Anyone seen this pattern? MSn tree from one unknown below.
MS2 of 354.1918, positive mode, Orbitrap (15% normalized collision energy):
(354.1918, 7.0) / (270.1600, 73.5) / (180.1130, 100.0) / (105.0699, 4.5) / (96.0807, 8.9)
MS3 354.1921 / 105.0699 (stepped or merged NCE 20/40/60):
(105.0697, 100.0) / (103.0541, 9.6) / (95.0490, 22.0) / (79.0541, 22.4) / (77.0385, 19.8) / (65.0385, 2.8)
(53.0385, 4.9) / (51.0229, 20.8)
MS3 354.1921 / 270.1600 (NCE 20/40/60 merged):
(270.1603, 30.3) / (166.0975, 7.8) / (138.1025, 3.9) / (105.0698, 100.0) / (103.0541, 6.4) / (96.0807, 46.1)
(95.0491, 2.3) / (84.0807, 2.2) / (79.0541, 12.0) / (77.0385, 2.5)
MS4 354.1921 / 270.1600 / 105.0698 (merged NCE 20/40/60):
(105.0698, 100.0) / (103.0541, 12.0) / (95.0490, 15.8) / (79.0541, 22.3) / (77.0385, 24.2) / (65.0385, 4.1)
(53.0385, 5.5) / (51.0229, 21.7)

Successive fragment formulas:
C19H24N5O2+, minus C11H15N5O2 gives C8H9+
C19H24N5O2+, minus C3H4N2O gives C16H20N3O+, minus C8H11N3O gives C8H9+
1. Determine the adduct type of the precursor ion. [M+H]+
2. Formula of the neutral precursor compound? C19H23N5O2
3. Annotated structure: Cc1ccc(Cc2noc(CN3CCCCC3c3nc(C)no3)n2)cc1
4. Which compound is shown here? 3-methyl-5-(1-{[3-(4-methylbenzyl)-1,2,4-oxadiazol-5-yl]methyl}-2-piperidyl)-1,2,4-oxadiazole
